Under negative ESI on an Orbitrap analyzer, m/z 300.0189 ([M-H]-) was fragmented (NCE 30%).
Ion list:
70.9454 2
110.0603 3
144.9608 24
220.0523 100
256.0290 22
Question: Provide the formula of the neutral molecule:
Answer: C13H13Cl2NO3
Question: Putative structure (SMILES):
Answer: O=C(O)c1cc(Cl)c(Cl)cc1C(=O)N1CCCCC1
